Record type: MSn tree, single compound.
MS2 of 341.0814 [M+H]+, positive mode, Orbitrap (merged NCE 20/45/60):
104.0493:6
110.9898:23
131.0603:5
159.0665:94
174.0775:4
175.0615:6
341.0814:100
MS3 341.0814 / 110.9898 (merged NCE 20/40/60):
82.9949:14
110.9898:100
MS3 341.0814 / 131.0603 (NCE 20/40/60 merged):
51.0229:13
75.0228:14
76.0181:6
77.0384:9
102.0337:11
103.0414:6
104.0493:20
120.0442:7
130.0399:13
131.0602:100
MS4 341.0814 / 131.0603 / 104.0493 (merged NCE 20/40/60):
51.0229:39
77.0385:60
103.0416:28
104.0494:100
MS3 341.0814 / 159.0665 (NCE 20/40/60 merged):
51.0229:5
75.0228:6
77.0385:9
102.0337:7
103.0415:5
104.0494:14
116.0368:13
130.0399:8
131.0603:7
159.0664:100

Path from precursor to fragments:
C15H13N6O2S+, minus C10H10N6O gives C5H3OS+
1. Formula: C15H12N6O2S
2. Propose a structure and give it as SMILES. Cn1nnc2ccc(-c3noc(CNC(=O)c4cccs4)n3)cc21
